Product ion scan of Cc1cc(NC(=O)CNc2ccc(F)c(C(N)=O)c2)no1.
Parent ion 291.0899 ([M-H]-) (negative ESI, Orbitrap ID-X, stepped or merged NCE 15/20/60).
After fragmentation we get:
41.0141(6)[CHN2-]  41.9980(25)[CNO-]  82.0167(8)[C3H2N2O-]  82.0293(10)[C4H4NO-]  97.0402(63)[C4H5N2O-]  190.0541(9)  206.0730(45)[C10H9FN3O-]  248.0839(100)[C12H11FN3O2-]
249.0791(19)[C11H10FN4O2-]  291.0904(51)[C13H12FN4O3-]
